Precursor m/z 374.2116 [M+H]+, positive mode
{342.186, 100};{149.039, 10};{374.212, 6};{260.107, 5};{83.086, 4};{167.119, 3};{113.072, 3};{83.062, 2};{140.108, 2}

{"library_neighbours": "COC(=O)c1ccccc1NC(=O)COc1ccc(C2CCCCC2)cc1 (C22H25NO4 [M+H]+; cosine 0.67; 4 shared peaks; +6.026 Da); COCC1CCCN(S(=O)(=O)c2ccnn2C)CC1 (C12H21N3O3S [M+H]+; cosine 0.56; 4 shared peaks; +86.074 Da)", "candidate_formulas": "C17H31N3O4S (+2.1 ppm), C22H28FNO3 (-2.7 ppm), C13H30F2N5O3P (-3.0 ppm), C18H32NO5P (+6.7 ppm); 53 CHNOPSFCl formulas within 10 ppm", "formula": "C17H31N3O4S", "fragments": "342.186 C16H28N3O3S+, 260.107 C10H18N3O3S+, 167.119 C9H15N2O+, 83.086 C6H11+", "rdbe": "4", "smiles": "COC(C(=O)N1CCN(S(=O)(=O)N(C)C2CCCCC2)CC1)C1CC1", "instrument": "Bruker timsTOF Pro 2", "collision_energy": "20/40/60 eV combined", "ccs": "187.7"}
